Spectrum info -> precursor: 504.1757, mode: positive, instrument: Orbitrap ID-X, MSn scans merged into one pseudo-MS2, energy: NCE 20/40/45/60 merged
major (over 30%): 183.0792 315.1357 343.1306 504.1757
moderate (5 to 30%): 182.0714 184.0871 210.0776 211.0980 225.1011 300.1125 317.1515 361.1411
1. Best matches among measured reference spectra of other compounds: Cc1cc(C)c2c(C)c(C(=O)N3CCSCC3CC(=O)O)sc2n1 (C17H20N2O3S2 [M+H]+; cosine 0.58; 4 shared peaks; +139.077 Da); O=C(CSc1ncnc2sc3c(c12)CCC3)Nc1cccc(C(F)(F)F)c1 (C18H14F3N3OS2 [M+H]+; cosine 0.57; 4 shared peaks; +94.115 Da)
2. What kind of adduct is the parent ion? [M+H]+
3. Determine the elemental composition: C26H20F3N7O
4. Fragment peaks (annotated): 225.1011 C14H13N2O+; 210.0776 C11H8N5+
5. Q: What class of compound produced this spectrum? Benzene and substituted derivatives / Anilides
6. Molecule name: NVP-BHG712 isomer
7. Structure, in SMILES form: Cc1ccc(C(=O)Nc2cccc(C(F)(F)F)c2)cc1Nc1nc(-c2cccnc2)nc2nn(C)cc12
